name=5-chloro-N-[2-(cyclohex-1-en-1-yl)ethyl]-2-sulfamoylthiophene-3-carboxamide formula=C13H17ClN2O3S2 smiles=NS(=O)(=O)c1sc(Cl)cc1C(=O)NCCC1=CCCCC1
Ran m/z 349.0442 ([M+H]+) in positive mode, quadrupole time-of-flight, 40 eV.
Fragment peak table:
67.0544 19 C5H7+
81.0700 4 C6H9+
104.9561 3
109.1014 25 C8H13+
131.9672 4 C4H3ClNS+
147.9624 2
159.9612 3 C5H3ClNOS+
223.9239 100 C5H3ClNO3S2+
